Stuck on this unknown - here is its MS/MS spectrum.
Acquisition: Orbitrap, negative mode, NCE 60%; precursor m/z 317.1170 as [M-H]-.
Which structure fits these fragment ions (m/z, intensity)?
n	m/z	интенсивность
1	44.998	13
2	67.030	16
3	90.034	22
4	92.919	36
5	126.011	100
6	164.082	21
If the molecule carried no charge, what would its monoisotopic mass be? 318.1247. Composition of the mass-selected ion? C16H18ClN4O-. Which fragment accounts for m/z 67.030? C3H3N2-. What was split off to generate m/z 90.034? C10H14ClN3O. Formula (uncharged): C16H19ClN4O. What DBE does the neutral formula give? 9. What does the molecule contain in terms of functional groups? aniline nitrogen, benzene ring, piperazine, pyrimidine, aryl chloride. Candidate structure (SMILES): CCc1cc(=O)nc(N2CCN(c3ccccc3Cl)CC2)[nH]1.
